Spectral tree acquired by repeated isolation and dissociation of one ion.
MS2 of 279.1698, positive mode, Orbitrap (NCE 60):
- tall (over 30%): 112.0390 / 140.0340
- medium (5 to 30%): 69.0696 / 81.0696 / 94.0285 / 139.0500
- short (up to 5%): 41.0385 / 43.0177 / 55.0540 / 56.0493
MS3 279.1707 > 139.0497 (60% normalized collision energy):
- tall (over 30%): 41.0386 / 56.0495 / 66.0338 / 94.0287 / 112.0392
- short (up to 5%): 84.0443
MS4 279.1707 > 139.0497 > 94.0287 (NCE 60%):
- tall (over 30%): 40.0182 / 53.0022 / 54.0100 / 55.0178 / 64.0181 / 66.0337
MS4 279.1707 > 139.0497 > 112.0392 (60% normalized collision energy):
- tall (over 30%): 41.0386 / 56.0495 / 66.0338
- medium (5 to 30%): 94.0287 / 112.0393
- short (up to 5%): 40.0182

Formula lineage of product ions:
C15H23N2O3+ -(C9H16O)-> C6H7N2O2+ -(CH3NO)-> C5H4NO+
C15H23N2O3+ -(C9H16O)-> C6H7N2O2+ -(CHN)-> C5H6NO2+
{"adduct": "[M+H]+", "formula": "C15H22N2O3", "smiles": "O=C(NC1(C)CCOCC1)c1cccc(OC(C)C)n1"}
